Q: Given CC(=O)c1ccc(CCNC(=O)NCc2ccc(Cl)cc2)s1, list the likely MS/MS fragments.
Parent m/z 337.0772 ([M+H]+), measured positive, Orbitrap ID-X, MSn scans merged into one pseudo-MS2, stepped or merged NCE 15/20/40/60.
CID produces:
s, 30-100%: 125.0150 [C7H6Cl+] | m, 5-30%: 43.0177 [C2H3O+], 63.0228, 72.9838, 89.0384 [C7H5+], 90.0463 [C7H6+], 98.9994, 111.0261 [C6H7S+], 128.0527 [C6H10NS+], 142.0417 [C7H9ClN+], 153.0366 [C8H9OS+], 170.0634 [C8H12NOS+], 235.0343, 295.0667 [C14H16ClN2OS+], 320.0504 [C16H15ClNO2S+] | w, 0-5%: 185.0470 [C8H10ClN2O+], 252.0608, 278.0401 [C14H13ClNOS+]
